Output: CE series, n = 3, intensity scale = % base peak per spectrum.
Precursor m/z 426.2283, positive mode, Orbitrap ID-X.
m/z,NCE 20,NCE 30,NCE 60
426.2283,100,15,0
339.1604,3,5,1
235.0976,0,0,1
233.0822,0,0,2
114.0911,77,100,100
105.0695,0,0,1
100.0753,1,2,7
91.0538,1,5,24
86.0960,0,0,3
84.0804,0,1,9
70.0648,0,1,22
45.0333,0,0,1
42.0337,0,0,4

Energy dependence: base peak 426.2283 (C26H28N5O+) at low CE -> 114.0911 (C6H12NO+) at high CE.
Adduct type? [M+H]+
Identify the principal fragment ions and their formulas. 114.0911 C6H12NO+; 91.0538 C7H7+; 70.0648 C4H8N+
Give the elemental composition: C26H27N5O
Can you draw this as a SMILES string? Cc1c(Cc2ccccc2)c(NCCN2CCOCC2)n2c(nc3ccccc32)c1C#N
